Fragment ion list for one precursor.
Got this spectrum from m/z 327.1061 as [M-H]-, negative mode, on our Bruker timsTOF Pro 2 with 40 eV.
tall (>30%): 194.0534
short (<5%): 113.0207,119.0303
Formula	C17H14F2N4O
Smiles	O=C(CCc1ccccn1)Nc1cc(-c2cccc(F)c2F)n[nH]1
